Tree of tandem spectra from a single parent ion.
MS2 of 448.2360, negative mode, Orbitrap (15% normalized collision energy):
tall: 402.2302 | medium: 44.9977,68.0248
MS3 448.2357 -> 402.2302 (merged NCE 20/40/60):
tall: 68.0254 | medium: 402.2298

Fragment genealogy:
C25H30N5O3- -(CH2O2)-> C24H28N5O-
Q: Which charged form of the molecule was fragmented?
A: [M+HCOO]-
Q: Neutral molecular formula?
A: C24H29N5O
Q: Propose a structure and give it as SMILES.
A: CC1CCN(C(CNC(=O)c2ccccc2Cn2cncn2)c2ccccc2)CC1
